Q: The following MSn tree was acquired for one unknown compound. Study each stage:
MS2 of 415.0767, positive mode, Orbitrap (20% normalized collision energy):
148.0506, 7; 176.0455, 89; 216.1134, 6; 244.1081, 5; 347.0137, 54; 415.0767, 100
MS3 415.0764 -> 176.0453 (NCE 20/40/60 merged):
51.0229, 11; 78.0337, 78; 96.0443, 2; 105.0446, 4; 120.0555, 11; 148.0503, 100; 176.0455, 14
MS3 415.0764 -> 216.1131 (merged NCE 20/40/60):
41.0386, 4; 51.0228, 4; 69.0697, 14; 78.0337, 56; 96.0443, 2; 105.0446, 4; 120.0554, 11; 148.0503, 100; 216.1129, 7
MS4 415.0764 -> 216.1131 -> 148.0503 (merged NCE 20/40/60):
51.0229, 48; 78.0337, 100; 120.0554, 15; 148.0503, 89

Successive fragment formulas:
C19H20BrN4O2+ -(C11H14BrN)-> C8H6N3O2+
C19H20BrN4O2+ -(C7H6BrNO)-> C12H14N3O+ -(C5H8)-> C7H6N3O+
1. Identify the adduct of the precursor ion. [M+H]+
2. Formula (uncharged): C19H19BrN4O2
3. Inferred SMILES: O=C(Cn1c(=O)n(C2CCCC2)c2ncccc21)Nc1ccc(Br)cc1
4. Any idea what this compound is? N-(4-BROMOPHENYL)-2-{3-CYCLOPENTYL-2-OXO-1H,2H,3H-IMIDAZO[4,5-B]PYRIDIN-1-YL}ACETAMIDE
